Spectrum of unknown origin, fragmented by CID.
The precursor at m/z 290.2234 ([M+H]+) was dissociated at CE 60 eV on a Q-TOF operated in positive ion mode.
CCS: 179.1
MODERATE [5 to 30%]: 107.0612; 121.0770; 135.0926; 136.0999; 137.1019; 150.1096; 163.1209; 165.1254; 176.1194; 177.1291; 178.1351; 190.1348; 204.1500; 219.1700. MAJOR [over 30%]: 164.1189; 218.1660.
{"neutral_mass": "289.2154", "precursor_ion": "C17H28N3O+", "fragments": "218.1660 C13H20N3+; 164.1189 C9H14N3+; 136.0999 C8H12N2+", "formula": "C17H27N3O", "rdbe": "6", "groups": "aniline nitrogen, piperidine, pyrimidine", "smiles": "N1(c2cc(CC)nc(CC)n2)CCC(OC2CCC2)CC1"}
